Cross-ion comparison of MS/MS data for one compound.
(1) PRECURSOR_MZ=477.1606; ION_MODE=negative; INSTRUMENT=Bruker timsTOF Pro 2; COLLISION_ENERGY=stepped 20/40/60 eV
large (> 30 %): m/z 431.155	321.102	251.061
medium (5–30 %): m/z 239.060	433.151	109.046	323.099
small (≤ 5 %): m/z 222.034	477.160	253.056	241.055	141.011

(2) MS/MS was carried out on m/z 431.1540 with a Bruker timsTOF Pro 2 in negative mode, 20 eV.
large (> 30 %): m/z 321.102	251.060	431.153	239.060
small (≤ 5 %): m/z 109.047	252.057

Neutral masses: 432.1624 from 477.1606 as [M+HCOO]-, 432.1613 from 431.1540 as [M-H]-.
Q: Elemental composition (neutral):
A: C23H26ClFN2O3
Q: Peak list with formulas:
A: from the [M+HCOO]- precursor, 431.155 C23H25ClFN2O3-, 321.102 C16H18ClN2O3-, 239.060 C11H12ClN2O2-, 109.046 C7H6F-
Q: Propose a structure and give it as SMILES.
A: O=C(NC1CCOC1c1ccc(Cl)cc1)N1CCC(O)(Cc2ccc(F)cc2)CC1
